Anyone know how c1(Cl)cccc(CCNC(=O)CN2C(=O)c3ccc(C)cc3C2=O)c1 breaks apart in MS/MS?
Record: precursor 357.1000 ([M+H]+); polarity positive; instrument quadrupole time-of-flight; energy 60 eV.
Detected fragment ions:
77.0392|5 C6H5+
91.0547|27 C7H7+
103.0547|17 C8H7+
116.0497|7 C8H6N+
118.0420|9
118.0660|3 C8H8N+
119.0497|21 C8H7O+
139.0313|8 C8H8Cl+
144.0455|9 C9H6NO+
146.0608|6 C9H8NO+
147.0444|52 C9H7O2+
174.0558|100 C10H8NO2+
